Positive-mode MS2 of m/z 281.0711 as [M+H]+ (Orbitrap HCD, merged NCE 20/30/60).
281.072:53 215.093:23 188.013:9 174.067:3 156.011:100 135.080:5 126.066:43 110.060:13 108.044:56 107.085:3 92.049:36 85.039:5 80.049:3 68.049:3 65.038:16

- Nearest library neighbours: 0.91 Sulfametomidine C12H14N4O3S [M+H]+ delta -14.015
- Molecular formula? C11H12N4O3S
- Formula, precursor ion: C11H13N4O3S+
- Assign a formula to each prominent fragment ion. 188.013 C5H6N3O3S+, 156.011 C6H6NO2S+, 126.066 C5H8N3O+, 92.049 C6H6N+
- Deduced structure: c1cc(S(=O)(=O)Nc2cc(OC)ncn2)ccc1N
- Name: sulfamonomethoxine
